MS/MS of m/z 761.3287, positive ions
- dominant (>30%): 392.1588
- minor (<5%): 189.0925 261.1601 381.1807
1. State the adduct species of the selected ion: [2M+Na]+
2. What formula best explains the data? C20H23N3O4
3. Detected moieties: methoxy; urea; benzene ring; pyridine
4. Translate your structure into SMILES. COc1ccc(CNC(=O)NC(c2ccc3c(c2)OCCO3)C2CC2)cn1
5. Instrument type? Bruker timsTOF Pro 2
6. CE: stepped 20/40/60 eV
7. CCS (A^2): 264.1
